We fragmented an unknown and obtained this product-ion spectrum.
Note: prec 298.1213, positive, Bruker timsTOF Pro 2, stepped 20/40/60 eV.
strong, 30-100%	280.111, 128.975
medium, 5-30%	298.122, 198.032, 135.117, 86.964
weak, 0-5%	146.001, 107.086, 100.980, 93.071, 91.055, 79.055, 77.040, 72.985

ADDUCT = [M+H]+
FORMULA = C15H20ClNO3
SMILES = O=C(c1ccoc1Cl)N1CCCC1C1CCCCC1O
